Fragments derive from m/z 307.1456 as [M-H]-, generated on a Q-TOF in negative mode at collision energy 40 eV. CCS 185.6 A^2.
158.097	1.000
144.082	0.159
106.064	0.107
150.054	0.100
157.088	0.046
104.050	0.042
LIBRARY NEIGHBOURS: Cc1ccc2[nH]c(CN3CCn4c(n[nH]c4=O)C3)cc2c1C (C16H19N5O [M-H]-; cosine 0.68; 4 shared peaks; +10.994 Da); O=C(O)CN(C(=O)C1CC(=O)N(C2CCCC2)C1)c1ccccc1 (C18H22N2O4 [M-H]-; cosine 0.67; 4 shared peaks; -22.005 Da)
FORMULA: C19H20N2O2
FRAGMENTS: 158.097 C11H12N-, 144.082 C10H10N-, 106.064 C7H8N-
SMILES: Cc1cc(C)c2cc(CNCc3ccc(C(=O)O)cc3)[nH]c2c1
